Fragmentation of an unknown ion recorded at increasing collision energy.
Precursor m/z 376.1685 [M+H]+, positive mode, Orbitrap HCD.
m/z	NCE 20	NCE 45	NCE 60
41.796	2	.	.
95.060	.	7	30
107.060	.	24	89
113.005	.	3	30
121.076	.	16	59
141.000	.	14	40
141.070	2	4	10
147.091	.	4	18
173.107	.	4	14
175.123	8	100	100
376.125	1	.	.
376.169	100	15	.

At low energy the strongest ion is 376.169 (C19H26N3O3S+), but at high energy 175.123 (C11H15N2+) outgrows it.
Question: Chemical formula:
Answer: C19H25N3O3S
Question: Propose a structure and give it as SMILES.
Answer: C1CC(CNS(=O)(=O)c2ccccc2OCC)CCN1c1ccccn1
